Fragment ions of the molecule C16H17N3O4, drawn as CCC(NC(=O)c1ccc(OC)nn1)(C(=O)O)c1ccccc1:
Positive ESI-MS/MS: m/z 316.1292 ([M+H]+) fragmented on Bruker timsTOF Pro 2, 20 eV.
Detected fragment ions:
> 30 %:
107.050 [C7H7O+] 154.062 [C6H8N3O2+] 270.124 [C15H16N3O2+]
5–30 %:
91.055 [C7H7+] 117.071 [C9H9+] 135.081 [C9H11O+] 137.035 [C6H5N2O2+] 163.076 [C10H11O2+]
≤ 5 %:
79.055 [C6H7+] 119.086 [C9H11+] 145.065 [C10H9O+] 242.130 [C14H16N3O+]
